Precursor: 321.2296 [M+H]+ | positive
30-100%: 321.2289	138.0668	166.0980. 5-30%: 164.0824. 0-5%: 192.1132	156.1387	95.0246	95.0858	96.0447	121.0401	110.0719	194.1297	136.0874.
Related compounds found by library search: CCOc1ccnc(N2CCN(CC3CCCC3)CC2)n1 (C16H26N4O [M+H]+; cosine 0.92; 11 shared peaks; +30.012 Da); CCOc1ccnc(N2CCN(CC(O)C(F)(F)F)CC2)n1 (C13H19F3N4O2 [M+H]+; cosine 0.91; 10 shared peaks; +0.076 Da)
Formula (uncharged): C17H28N4O2
rdbe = 6
Resolved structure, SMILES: CCOc1ccnc(N2CCN(CC3CCC(C)(C)O3)CC2)n1
Instrument: Bruker timsTOF Pro 2
Which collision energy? stepped 20/40/60 eV
Collision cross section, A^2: 182.9
